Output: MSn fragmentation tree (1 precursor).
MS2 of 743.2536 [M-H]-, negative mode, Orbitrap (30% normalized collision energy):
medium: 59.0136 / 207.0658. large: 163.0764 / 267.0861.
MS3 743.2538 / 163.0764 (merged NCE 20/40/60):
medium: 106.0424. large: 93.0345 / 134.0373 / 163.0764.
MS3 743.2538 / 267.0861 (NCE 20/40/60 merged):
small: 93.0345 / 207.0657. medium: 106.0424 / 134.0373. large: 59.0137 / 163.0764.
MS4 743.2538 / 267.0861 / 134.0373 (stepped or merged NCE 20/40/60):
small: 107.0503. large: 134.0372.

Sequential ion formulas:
C37H43O16-, minus C27H32O14 gives C10H11O2-
C37H43O16-, minus C24H28O10 gives C13H15O6-, minus C5H9O4 gives C8H6O2-
Predicted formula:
C37H44O16
Chemotaxonomic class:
Carbohydrates and carbohydrate conjugates
Can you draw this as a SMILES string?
C(O)C1OC(Oc2ccc(COC(=O)C(O)(Cc3ccc(O)cc3)C(C)OC(=O)C(O)(Cc3ccc(O)cc3)C(C)OC(C)=O)cc2)C(O)C(O)C1O
